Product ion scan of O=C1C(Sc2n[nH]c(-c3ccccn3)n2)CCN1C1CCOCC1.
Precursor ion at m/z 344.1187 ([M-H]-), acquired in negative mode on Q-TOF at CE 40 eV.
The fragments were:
No.,mz,RA,assignment
1,145.0518,0.08,C7H5N4-
2,148.0099,0.19,
3,176.0159,0.09,
4,177.0239,1.00,C7H5N4S-
Ion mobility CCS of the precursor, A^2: 245.3
